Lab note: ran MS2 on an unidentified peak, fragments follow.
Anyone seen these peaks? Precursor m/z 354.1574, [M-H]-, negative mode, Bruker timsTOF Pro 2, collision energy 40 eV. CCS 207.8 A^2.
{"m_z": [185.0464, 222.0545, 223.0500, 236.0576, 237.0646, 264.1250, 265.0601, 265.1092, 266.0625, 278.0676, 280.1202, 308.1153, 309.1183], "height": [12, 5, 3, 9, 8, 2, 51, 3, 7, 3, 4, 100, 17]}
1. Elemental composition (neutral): C18H21N5O3
2. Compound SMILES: CCCCc1nc(NC(=O)c2ccc3nccn3c2)c(C(=O)OCC)[nH]1
